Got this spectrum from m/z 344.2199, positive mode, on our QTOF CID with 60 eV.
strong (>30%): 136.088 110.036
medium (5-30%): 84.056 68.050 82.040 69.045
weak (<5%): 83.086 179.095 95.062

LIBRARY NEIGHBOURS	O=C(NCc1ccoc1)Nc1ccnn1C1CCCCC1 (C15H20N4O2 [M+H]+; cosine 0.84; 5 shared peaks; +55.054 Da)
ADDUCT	[M+H]+
CANDIDATE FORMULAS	C17H25N7O (+1.6 ppm), C16H29N3O5 (+5.5 ppm), C21H29NO3 (-6.2 ppm), C19H34ClNS (+7.5 ppm), C10H30N7O4P (+8.5 ppm); 24 CHNOPSFCl formulas within 10 ppm
FORMULA	C17H25N7O
SMILES	Cc1nc2n(n1)CCCC2NC(=O)Nc1ccnn1C1CCCCC1
